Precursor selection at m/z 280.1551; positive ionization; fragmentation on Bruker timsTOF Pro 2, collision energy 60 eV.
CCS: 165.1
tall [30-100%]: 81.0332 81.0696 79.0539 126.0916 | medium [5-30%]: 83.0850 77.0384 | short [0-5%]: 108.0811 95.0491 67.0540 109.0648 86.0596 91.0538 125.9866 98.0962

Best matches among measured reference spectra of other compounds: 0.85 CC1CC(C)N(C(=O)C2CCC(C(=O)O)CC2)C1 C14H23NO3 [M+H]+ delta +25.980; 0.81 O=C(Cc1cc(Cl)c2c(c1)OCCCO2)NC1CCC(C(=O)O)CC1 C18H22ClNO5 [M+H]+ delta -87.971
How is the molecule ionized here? [M+H]+
Which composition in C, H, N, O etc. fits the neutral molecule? C15H21NO4
Structure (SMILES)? COC(=O)C1CCCC(NC(=O)CCc2ccco2)C1
